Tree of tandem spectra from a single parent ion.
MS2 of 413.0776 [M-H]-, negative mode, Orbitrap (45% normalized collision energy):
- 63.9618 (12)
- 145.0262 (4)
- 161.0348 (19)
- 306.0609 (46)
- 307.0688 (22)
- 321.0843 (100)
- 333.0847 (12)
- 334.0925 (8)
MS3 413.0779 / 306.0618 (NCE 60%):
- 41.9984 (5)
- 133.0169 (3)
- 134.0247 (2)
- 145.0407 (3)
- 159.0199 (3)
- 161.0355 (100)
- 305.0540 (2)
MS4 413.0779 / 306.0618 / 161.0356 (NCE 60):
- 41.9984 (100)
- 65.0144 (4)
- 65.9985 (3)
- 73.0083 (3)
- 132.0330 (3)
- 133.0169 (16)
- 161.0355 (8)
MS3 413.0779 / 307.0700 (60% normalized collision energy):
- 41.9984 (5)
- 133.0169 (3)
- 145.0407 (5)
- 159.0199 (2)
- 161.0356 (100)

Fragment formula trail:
C18H16F3N2O4S-, minus C3H6O2S gives C15H10F3N2O2-
Neutral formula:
C18H17F3N2O4S
Report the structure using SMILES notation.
COc1ccc(N2CCCS2(=O)=O)cc1NC(=O)c1cccc(C(F)(F)F)c1
